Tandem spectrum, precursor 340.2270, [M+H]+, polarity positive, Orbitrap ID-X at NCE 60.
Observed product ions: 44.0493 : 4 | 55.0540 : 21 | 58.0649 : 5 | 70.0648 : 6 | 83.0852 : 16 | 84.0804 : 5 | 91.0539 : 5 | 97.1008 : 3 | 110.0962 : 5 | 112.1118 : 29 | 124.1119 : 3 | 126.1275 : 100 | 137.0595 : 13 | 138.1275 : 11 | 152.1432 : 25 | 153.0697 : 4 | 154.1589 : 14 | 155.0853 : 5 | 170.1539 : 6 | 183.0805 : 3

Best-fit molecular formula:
C22H29NO2
Candidate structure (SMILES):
CC1CC(C)CN(CC(O)COc2ccc(-c3ccccc3)cc2)C1
